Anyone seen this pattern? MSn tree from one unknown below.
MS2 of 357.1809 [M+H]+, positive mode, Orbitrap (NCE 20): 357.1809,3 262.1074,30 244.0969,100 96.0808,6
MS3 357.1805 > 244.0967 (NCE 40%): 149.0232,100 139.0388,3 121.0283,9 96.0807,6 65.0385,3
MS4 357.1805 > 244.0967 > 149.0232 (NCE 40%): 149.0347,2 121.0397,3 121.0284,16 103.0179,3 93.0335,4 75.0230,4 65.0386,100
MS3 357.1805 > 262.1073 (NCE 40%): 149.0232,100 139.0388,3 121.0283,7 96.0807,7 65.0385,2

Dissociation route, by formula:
C20H25N2O4+ -(C6H11NO)-> C14H14NO3+
What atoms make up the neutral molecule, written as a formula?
C20H24N2O4
Compound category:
Benzenoids > Benzene and substituted derivatives > Benzoic acids and derivatives
Inferred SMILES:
O=C1CCCCCN1C(=O)c1cccc(C(=O)N2CCCCCC2=O)c1
